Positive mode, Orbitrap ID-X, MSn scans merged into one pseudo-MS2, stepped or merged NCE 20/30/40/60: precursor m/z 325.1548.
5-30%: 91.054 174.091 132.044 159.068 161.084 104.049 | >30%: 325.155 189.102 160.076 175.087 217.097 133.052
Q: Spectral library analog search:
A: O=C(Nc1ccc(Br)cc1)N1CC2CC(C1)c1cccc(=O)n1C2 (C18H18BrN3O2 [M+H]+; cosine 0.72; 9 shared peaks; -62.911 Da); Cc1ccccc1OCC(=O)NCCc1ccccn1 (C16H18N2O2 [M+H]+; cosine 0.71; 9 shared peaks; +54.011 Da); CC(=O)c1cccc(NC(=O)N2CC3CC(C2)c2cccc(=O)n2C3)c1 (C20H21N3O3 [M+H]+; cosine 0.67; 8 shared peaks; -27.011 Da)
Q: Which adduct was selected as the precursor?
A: [M+H]+
Q: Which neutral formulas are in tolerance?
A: C19H20N2O3 (+0.4 ppm), C13H26Cl2N4O (-2.6 ppm), C14H29ClN2S2 (+4.5 ppm); 21 CHNOPSFCl formulas within 5 ppm
Q: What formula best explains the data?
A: C19H20N2O3
Q: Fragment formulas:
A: 217.097 C12H13N2O2+; 189.102 C11H13N2O+; 175.087 C10H11N2O+; 160.076 C10H10NO+; 159.068 C10H9NO+; 133.052 C8H7NO+; 132.044 C8H6NO+; 91.054 C7H7+
Q: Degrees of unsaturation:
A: 11
Q: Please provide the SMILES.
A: Cc1ccc(OCC(=O)NN=C2CCOc3c(C)cccc32)cc1
